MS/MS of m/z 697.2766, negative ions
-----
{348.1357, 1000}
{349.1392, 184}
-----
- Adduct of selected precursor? [2M-H]-
- Composition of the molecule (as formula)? C20H19N3O3
- Major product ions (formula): 348.1357 C20H18N3O3-
- What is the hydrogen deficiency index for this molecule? 13
- Which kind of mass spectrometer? Bruker timsTOF Pro 2
- Which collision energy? 20 eV
- Collision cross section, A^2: 261.2
